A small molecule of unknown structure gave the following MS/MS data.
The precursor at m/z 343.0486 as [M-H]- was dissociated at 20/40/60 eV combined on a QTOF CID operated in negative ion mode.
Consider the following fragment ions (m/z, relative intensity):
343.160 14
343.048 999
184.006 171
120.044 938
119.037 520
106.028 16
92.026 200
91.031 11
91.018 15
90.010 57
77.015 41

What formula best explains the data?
C13H11F3N4O2S
Give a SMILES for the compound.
Cn1ncc(C#N)c1NS(=O)(=O)Cc1ccccc1C(F)(F)F
